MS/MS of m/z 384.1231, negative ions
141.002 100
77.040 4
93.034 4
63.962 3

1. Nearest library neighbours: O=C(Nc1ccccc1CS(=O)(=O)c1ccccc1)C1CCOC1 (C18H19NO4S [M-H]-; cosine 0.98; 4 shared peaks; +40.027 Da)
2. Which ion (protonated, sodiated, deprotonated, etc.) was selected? [M+HCOO]-
3. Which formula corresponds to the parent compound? C15H21N3O4S
4. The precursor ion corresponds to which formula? C16H22N3O6S-
5. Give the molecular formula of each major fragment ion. 141.002 C6H5O2S-; 93.034 C6H5O-; 77.040 C6H5-; 63.962 O2S-
6. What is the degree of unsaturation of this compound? 7
7. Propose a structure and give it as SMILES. CN(CC(=O)N1CCC(C)(C(N)=O)C1)S(=O)(=O)c1ccccc1
8. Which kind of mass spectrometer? Bruker timsTOF Pro 2
9. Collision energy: 40 eV
10. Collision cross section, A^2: 186.0
